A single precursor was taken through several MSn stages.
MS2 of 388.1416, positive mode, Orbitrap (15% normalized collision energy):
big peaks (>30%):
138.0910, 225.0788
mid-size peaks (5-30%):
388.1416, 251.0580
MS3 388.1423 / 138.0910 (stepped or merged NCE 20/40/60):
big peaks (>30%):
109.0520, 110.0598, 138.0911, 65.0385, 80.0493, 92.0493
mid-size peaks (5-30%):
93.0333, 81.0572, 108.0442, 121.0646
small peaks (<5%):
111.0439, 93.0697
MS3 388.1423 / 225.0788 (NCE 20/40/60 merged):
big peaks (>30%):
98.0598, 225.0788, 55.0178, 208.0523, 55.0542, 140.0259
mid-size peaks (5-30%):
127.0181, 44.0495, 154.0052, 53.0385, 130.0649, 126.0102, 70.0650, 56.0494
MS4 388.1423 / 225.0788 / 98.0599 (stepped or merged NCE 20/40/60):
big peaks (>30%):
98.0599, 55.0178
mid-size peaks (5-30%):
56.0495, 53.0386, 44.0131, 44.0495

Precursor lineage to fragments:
C20H23ClN3O3+, minus C12H11ClN2O2 gives C8H12NO+
C20H23ClN3O3+, minus C9H9NO2 gives C11H14ClN2O+, minus C6H6ClN gives C5H8NO+
- What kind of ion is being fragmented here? [M+H]+
- Molecular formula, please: C20H22ClN3O3
- Give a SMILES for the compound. CCOc1ccccc1NC(=O)NCC1CC(=O)N(c2ccc(Cl)cc2)C1
